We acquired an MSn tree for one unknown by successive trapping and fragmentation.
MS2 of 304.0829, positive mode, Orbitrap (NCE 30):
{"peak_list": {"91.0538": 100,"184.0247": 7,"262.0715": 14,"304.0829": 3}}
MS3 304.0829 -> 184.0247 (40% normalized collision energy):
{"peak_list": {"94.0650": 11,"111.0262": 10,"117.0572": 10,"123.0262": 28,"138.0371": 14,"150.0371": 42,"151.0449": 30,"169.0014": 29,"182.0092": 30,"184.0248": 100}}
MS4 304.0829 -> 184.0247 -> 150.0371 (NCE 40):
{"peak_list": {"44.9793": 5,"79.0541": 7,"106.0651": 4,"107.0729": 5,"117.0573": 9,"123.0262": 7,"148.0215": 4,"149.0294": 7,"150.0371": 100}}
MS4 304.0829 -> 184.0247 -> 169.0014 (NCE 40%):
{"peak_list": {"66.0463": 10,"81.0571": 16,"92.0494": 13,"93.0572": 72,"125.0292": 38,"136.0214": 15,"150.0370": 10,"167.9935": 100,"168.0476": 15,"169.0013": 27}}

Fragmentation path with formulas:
C16H18NOS2+ -(C8H8O)-> C8H10NS2+ -(H2S)-> C8H8NS+
C16H18NOS2+ -(C8H8O)-> C8H10NS2+ -(CH3)-> C7H7NS2+
1. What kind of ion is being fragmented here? [M+H]+
2. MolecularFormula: C16H17NOS2
3. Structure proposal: CSc1cc(C)n(Cc2ccccc2)c(=S)c1C(C)=O
